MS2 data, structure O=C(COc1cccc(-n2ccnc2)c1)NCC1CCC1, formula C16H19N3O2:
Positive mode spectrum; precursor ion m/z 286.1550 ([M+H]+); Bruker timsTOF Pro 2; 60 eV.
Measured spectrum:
w below 5%: 77.0391; 116.0500; 120.0450; 144.0685; 145.0759
m 5-30%: 104.0499; 131.0609; 160.0636; 161.0714; 173.0715
s above 30% of base peak: 132.0687
Ion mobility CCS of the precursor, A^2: 173.2
